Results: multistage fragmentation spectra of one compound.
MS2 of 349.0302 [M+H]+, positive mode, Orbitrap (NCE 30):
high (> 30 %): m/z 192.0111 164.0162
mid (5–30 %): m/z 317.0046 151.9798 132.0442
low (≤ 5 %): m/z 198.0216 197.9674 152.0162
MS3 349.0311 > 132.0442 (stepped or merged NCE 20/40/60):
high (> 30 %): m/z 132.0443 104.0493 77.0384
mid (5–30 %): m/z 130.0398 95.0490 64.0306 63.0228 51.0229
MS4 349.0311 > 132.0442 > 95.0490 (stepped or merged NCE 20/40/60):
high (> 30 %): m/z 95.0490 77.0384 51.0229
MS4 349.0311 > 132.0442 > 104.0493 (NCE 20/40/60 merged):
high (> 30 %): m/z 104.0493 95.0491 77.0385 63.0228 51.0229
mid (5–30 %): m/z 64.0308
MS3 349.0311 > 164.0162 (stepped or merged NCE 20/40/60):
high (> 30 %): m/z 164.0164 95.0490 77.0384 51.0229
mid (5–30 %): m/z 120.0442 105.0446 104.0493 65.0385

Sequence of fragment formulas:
C15H13N2O4S2+ -(C7H7NO3S)-> C8H6NOS+
formula	C15H12N2O4S2
smiles	COC(=O)c1sccc1NC(=O)CSc1nc2ccccc2o1
